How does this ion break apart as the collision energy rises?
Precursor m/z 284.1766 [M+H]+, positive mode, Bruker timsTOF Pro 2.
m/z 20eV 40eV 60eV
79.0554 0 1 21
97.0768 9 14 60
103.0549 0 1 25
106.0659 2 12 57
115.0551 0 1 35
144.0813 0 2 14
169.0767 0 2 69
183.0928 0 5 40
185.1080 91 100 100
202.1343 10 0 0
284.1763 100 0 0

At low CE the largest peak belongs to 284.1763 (C17H22N3O+); by high CE, 185.1080 (C12H13N2+) is largest.
- Which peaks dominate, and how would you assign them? 185.1080 C12H13N2+; 183.0928 C12H11N2+; 169.0767 C11H9N2+; 144.0813 C10H10N+; 106.0659 C7H8N+; 103.0549 C8H7+; 97.0768 C5H9N2+; 79.0554 C6H7+
- what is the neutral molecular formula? C17H21N3O
- Give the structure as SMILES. Cn1ccnc1CC(NC(=O)C1CCC1)c1ccccc1
